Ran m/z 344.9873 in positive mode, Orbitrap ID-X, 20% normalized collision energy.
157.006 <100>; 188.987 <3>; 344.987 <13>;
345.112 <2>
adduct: [M+H]+
neutral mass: 343.9789
candidate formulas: C7H5ClF3N6O3P (-0.3 ppm), C13H10Cl2N2O3S (+3.2 ppm), C9ClF3N8O2 (+4.5 ppm), C13H10Cl2F4S (-4.7 ppm); 65 CHNOPSFCl formulas within 5 ppm
formula: C13H10Cl2N2O3S
groups: ketone, thioether, benzene ring, pyrimidine, aryl chloride
smiles: c1(Cl)ccc(C(=O)CSCc2cc(=O)[nH]c(=O)[nH]2)c(Cl)c1
name: 6-({[2-(2,4-dichlorophenyl)-2-oxoethyl]sulfanyl}methyl)-2,4(1H,3H)-pyrimidinedione
